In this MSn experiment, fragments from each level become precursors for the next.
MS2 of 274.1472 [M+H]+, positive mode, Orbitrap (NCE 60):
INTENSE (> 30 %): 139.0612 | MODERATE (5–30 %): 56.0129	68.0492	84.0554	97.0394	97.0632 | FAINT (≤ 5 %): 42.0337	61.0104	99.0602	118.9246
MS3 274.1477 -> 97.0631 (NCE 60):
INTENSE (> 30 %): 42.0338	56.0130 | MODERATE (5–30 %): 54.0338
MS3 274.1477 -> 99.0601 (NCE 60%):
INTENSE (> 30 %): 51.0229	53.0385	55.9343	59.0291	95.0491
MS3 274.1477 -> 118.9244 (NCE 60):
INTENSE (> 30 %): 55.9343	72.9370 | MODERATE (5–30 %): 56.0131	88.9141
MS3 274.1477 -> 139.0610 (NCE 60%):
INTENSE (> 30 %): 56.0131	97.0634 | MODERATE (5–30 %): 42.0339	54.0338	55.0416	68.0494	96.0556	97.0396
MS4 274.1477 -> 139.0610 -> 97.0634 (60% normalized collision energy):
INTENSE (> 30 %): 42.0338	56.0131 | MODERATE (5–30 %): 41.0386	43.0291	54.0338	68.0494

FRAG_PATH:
C11H18F2N5O+ -(C7H11F2N2O)-> C4H7N3+
C11H18F2N5O+ -(C5H10FN5O)-> C6H8F+
C11H18F2N5O+ -(C6H11F2N)-> C5H7N4O+ -(CNO)-> C4H7N3+
Formula	C11H17F2N5O
Smiles	Cn1nncc1CNC(=O)NC1CCC(F)(F)CC1
Name	1-(4,4-difluorocyclohexyl)-3-[(1-methyl-1H-1,2,3-triazol-5-yl)methyl]urea
